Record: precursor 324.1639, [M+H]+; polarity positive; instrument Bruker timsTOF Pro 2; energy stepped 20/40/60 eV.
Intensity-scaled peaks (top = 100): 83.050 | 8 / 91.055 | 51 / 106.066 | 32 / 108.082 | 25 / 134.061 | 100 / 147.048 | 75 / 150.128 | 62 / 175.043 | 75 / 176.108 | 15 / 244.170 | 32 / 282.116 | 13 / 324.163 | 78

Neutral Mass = 323.1555
Precursor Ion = C17H26NO3S+
Fragments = 175.043 C7H11O3S+; 147.048 C6H11O2S+; 134.061 C8H8NO+
Formula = C17H25NO3S
Rdbe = 6
Groups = amide, benzene ring
Smiles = Cc1ccccc1N(C(=O)CC1(CS(C)(=O)=O)CC1)C(C)C
